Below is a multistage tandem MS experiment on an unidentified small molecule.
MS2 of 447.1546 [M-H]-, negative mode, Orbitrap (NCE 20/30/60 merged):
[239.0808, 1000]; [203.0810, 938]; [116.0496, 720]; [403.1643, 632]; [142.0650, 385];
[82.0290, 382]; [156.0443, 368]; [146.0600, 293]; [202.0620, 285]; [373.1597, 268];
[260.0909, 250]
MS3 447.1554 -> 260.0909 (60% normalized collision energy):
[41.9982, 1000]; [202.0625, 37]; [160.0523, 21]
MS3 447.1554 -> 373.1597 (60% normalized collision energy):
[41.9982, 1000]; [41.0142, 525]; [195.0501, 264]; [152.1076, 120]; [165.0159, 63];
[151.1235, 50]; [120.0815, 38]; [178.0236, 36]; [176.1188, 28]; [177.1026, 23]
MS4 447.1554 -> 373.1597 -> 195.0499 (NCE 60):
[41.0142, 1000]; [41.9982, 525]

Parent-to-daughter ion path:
C25H23N2O6- -(C11H9NO2)-> C14H14NO4-
formula: C25H24N2O6
class: Organic acids and derivatives > Carboxylic acids and derivatives
smiles: COc1cc(C)cc2oc(=O)c(CC(=O)NC(Cc3c[nH]c4ccccc34)C(=O)O)c(C)c12
name: EiM07-29535
